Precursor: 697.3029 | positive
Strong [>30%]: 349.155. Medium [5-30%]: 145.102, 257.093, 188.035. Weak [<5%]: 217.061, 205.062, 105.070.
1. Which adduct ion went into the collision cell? [2M+H]+
2. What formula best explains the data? C21H20N2O3
3. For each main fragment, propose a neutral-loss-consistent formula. 349.155 C21H21N2O3+; 257.093 C14H13N2O3+; 188.035 C10H6NO3+; 145.102 C11H13+
4. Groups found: amide, imide, benzene ring, pyrrolidine
5. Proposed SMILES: Cc1ccc(C2CCCN2C(=O)c2ccc3c(c2)C(=O)N(C)C3=O)cc1
6. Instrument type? Bruker timsTOF Pro 2
7. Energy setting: 40 eV
8. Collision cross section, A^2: 252.3
